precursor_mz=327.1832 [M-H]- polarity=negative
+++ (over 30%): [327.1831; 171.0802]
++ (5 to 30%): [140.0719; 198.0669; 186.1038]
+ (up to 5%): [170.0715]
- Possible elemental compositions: C18H24N4O2 (+1.7 ppm), C11H21FN10O (+6.4 ppm), C15H28N4O2S (-8.6 ppm); 30 CHNOPSFCl formulas within 10 ppm
- Give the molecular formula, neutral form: C18H24N4O2
- DBE: 9
- Structure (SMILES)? Cn1c(C2CC2)nc2cc(NC(=O)CNC(=O)C(C)(C)C)ccc21
- Which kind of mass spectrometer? Bruker timsTOF Pro 2
- Which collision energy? 20/40/60 eV combined
- CCS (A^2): 196.6
